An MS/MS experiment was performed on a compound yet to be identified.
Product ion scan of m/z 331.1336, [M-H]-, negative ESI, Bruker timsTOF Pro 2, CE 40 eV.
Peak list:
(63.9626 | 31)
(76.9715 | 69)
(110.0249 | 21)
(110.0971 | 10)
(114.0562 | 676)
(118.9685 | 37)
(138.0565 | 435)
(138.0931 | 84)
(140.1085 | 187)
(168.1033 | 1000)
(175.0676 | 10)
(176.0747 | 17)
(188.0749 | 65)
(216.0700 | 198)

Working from [M-H]-: M = 331.1336 + 1.0073 = 332.1409 Da.
58 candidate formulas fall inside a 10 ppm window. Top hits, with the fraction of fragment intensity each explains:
C14H24N2O5S +0.9 ppm, 100%
C14H22ClFN4O2 -2.0 ppm, 93%
C16H21N4O2P +2.0 ppm, 95%
C15H17FN6O2 +3.5 ppm, 95%
The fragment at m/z 76.9715 argues against C16H21N4O2P, since only C14H24N2O5S gives a fit, namely CHO2S-.
Fragment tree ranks C14H24N2O5S first (+0.9 ppm, RDBE 4).
Taking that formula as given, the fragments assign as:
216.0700 C9H14NO3S-, loss of C5H9NO2
188.0749 C8H14NO2S-, loss of C6H9NO3
138.0565 C7H8NO2-, loss of C7H15NO3S
118.9685 C2HNO3S-, loss of C12H22NO2
114.0562 C5H8NO2-, loss of C9H15NO3S
76.9715 CHO2S-, loss of C13H22N2O3
63.9626 O2S-, loss of C14H23N2O3
Suggested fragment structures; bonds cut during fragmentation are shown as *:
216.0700 *C(=O)CS(=O)(=O)NC1CCC(C)CC1
188.0749 *CS(=O)(=O)NC1CCC(C)CC1
138.0565 *CC(=O)N1CCCC1C(*)=O
118.9685 *NS(=O)(=O)CC(*)=O
Structure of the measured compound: 1-{2-[(4-methylcyclohexyl)sulfamoyl]acetyl}pyrrolidine-2-carboxylic acid, C14H24N2O5S, C1(C(=O)O)CCCN1C(=O)CS(=O)(=O)NC1CCC(C)CC1.
Why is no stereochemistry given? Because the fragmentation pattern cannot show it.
